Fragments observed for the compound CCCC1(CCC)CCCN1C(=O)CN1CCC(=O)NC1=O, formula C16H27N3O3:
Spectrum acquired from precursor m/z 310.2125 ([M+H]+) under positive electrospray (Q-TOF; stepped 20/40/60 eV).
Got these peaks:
> 30 %: 156.175 [C10H22N+],155.046 [C6H7N2O3+],127.051 [C5H7N2O2+],84.045 [C4H6NO+] | 5–30 %: 310.213 [C16H28N3O3+],97.102 [C7H13+],83.086 [C6H11+] | ≤ 5 %: 172.072 [C6H10N3O3+],69.070 [C5H9+]
Ion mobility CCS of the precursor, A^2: 174.8
